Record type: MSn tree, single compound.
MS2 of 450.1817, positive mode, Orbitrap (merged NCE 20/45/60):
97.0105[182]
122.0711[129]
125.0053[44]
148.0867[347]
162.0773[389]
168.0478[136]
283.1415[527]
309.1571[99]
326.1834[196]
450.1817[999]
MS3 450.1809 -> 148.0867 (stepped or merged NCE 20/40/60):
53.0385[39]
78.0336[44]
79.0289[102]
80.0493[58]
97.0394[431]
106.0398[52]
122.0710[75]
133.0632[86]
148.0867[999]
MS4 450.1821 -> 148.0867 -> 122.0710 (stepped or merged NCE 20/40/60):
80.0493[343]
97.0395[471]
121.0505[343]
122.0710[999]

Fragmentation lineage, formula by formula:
C21H24N9OS+ -(C13H14N6OS)-> C8H10N3+ -(C2H2)-> C6H8N3+
Which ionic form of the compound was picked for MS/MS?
[M+H]+
Top-ranked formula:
C21H23N9OS
What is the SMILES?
O=C(Cc1cccs1)NCCn1ncc2c(N3CCN(c4ncccn4)CC3)ncnc21
